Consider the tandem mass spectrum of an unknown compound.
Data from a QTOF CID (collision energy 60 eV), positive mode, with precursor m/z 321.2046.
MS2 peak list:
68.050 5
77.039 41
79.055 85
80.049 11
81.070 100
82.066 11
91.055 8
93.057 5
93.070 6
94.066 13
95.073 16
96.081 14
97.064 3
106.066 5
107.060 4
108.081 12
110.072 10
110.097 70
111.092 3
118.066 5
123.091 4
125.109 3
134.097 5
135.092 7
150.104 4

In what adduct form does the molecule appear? [M+H]+
MolecularFormula: C15H24N6O2
Which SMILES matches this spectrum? CC(C)c1nc(CNC2CCCCC2n2cc(CO)nn2)no1
